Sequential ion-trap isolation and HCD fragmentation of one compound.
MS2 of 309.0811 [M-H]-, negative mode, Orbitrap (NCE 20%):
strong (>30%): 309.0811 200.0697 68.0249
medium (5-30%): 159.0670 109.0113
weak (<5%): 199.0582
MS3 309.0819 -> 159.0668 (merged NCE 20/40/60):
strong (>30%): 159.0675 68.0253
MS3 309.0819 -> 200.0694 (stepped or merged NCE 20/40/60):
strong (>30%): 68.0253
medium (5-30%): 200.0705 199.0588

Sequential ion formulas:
C16H13N4OS- -(C6H5S)-> C10H8N4O-
Formula: C16H14N4OS
Smiles: O=C(Nn1cnnc1)C(Sc1ccccc1)c1ccccc1
